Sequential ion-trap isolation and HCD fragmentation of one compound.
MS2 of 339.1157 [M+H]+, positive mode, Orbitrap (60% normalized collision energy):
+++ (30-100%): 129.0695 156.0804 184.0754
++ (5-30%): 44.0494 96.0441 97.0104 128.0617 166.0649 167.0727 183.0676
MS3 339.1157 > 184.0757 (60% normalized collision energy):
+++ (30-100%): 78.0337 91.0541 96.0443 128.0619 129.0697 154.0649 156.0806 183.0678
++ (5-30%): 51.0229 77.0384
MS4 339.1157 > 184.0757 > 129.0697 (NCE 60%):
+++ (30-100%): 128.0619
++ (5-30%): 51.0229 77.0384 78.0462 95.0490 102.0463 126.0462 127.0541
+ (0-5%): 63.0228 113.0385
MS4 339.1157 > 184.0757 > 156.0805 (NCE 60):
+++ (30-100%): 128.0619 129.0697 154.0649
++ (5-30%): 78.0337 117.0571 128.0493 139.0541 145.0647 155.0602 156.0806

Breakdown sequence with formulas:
C19H19N2O2S+ -(C7H9NOS)-> C12H10NO+ -(C2HNO)-> C10H9+
C19H19N2O2S+ -(C7H9NOS)-> C12H10NO+ -(CO)-> C11H10N+
- So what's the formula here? C19H18N2O2S
- Chemical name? N-METHYL-N-[(2-PHENOXYPYRIDIN-3-YL)METHYL]-2-(THIOPHEN-2-YL)ACETAMIDE
- SMILES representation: CN(Cc1cccnc1Oc1ccccc1)C(=O)Cc1cccs1
